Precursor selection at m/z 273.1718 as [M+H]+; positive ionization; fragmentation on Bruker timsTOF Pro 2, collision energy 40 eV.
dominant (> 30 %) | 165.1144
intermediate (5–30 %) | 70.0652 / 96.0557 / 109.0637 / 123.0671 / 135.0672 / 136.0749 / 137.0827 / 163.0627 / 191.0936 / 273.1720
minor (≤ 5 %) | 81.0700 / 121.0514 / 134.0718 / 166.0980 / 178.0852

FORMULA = C15H20N4O
SMILES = C#CCCCCC(=O)Nc1cncnc1N1CCCC1
